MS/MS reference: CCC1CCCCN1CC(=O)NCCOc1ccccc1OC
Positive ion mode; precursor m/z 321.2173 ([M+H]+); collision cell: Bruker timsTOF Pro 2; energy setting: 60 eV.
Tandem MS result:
strong (>30%): 126.128 84.081 98.097
medium (5-30%): 95.086 70.065 67.054 95.061 82.065 97.101
weak (<5%): 93.070 109.102 96.081 83.073 83.085 72.045 113.071
Collision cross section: 175.7
